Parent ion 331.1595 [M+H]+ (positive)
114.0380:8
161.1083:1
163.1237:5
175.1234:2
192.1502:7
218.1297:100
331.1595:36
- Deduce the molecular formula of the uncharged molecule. C17H22N4OS
- The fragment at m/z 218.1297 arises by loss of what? C5H7NS
- SMILES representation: Cc1cscc1NC(=O)NCC1CCN(C)C1c1cccnc1
- Instrument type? Bruker timsTOF Pro 2
- Collision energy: 20 eV
- CCS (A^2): 182.7
